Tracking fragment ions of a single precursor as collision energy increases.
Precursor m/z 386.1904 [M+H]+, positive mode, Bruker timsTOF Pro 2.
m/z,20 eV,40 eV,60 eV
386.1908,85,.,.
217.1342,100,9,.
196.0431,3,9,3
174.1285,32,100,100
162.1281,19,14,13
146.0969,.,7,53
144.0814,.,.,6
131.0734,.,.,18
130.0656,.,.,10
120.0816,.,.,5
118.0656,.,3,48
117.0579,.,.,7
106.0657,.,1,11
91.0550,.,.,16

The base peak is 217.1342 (C13H17N2O+) when the collision energy is low and 174.1285 (C12H16N+) when it is high.
{"fragments": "217.1342 C13H17N2O+, 174.1285 C12H16N+, 162.1281 C11H16N+, 146.0969 C10H12N+, 131.0734 C9H9N+, 130.0656 C9H8N+, 118.0656 C8H8N+, 106.0657 C7H8N+", "formula": "C21H27N3O2S", "smiles": "O=C(NCc1ccccc1N1CCCCC1)N1CCOC(c2ccsc2)C1", "name": "N-{[2-(piperidin-1-yl)phenyl]methyl}-2-(thiophen-3-yl)morpholine-4-carboxamide"}
